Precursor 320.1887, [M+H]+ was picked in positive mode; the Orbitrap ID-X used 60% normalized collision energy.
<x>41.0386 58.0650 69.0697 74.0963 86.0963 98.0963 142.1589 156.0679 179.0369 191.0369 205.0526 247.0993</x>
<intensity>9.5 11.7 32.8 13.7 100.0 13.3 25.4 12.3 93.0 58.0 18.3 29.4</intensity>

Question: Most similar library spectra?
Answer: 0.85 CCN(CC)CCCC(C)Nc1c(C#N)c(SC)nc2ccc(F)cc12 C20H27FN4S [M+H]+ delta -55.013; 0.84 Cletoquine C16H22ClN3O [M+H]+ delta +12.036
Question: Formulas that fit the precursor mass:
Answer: C18H26ClN3 (-0.3 ppm), C13H23F2N5O2 (-1.7 ppm), C16H22FN5O (+1.8 ppm), C16H30FNS2 (+3.3 ppm); 8 CHNOPSFCl formulas within 5 ppm
Question: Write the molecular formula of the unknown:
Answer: C18H26ClN3
Question: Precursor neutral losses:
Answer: C4H11N (diethylamine) to 247.0993
Question: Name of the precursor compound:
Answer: Chloroquine
Question: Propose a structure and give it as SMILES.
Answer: CCN(CC)CCCC(C)Nc1ccnc2cc(Cl)ccc12
